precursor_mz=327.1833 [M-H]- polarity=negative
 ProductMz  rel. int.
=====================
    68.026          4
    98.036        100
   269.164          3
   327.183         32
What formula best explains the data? C18H24N4O2
Detected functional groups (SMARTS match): amide; alcohol; benzene ring
Structure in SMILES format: Cc1ccc(C)c(C(=O)NC2CCCCC2n2cc(CO)nn2)c1
Instrument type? Bruker timsTOF Pro 2
Energy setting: 20 eV
CCS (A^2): 183.6
